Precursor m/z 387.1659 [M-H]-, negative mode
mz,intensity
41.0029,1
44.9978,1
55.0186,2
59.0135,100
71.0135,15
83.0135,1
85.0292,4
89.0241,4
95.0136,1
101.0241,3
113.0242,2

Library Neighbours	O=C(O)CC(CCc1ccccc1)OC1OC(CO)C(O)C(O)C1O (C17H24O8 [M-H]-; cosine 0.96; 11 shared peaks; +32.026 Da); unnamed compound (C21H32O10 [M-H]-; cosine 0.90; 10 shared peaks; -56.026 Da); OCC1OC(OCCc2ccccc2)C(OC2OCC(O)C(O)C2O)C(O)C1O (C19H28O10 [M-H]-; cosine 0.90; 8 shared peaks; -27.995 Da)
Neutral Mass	388.1733
Candidate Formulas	C16H30F2O6S (+0.2 ppm), C18H28O9 (-0.4 ppm), C19H29FO5S (+3.1 ppm), C17H31F3O2S2 (+3.7 ppm), C21H26FN2O2P (+4.1 ppm); 49 CHNOPSFCl formulas within 5 ppm
Formula	C18H28O9
Precursor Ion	C18H27O9-
Fragments	101.0241 C4H5O3-, 89.0241 C3H5O3-, 85.0292 C4H5O2-, 71.0135 C3H3O2-, 59.0135 C2H3O2-
Diagnostic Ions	113.0242 = hexuronic-acid or hexose ring fragment, 59.0135 = acetate or sugar cross-ring ion
Np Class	Fatty acids; Fatty acyl glycosides; Fatty acyl glycosides of mono- and disaccharides
Smiles	C1(CO)OC(OCCC=CCC2C(=O)CCC2CC(=O)O)C(O)C(O)C1O
Instrument	Orbitrap ID-X
Collision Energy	60% (normalized)
